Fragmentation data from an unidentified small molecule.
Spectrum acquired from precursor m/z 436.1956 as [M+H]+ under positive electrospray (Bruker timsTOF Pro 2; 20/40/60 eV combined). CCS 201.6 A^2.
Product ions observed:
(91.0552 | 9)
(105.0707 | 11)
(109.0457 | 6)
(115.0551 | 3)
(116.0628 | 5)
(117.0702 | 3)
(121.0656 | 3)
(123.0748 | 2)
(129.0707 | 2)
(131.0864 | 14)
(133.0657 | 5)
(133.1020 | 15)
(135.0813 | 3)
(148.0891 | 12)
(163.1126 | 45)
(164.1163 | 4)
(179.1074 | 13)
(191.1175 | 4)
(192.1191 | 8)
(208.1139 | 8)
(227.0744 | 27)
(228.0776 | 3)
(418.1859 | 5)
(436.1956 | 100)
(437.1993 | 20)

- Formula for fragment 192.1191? C12H15FN+
- Determine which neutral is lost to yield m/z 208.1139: C11H16O3S
- Write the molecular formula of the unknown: C23H30FNO4S
- Write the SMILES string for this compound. COc1cc(C)c(S(=O)(=O)N2CCC(CO)(Cc3ccc(F)cc3)C2)cc1C(C)C
